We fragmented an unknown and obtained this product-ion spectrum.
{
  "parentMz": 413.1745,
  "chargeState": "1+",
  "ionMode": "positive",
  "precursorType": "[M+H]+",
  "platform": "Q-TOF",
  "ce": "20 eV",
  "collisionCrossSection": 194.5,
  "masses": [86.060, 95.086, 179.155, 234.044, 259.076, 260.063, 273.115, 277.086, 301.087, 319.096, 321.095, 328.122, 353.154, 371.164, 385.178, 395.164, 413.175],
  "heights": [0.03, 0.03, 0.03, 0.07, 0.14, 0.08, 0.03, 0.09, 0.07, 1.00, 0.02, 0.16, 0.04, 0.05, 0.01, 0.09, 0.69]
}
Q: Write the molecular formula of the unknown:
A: C22H25ClN4O2
Q: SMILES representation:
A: CC(=O)N1CCN(C(=O)c2ccnc(-c3ccc(Cl)cc3)n2)CC12CCCCC2
